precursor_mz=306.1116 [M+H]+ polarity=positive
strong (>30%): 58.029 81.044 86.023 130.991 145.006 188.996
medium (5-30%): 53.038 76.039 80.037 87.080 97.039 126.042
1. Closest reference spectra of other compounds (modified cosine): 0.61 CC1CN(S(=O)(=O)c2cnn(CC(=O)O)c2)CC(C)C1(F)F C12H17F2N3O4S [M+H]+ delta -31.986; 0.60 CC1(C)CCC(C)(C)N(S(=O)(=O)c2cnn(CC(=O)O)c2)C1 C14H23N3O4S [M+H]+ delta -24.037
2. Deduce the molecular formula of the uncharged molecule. C11H19N3O5S
3. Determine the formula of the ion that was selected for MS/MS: C11H20N3O5S+
4. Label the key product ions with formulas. 188.996 C5H5N2O4S+, 130.991 C3H3N2O2S+, 81.044 C4H5N2+
5. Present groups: carboxylic acid, alcohol, sulfonamide, pyrazole
6. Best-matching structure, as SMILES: CC(C)C(C)(O)CNS(=O)(=O)c1cnn(CC(=O)O)c1
7. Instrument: Orbitrap ID-X
8. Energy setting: NCE 60%
